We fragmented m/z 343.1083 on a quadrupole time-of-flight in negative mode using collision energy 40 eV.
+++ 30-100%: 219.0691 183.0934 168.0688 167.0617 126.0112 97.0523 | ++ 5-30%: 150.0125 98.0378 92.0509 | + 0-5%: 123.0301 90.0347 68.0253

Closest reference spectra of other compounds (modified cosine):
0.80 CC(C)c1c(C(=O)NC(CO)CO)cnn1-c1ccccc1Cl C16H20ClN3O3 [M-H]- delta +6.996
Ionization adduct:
[M-H]-
What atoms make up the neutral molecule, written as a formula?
C16H17ClN6O
For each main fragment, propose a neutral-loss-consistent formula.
219.0691 C12H12ClN2-; 183.0934 C12H11N2-; 168.0688 C11H8N2-; 167.0617 C11H7N2-; 97.0523 C3H5N4-
Structure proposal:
Clc1ccccc1-n1ncc(C(=O)NCc2nnc[nH]2)c1C(C)C
Identify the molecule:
1-(2-chlorophenyl)-5-(propan-2-yl)-N-[(4H-1,2,4-triazol-3-yl)methyl]-1H-pyrazole-4-carboxamide
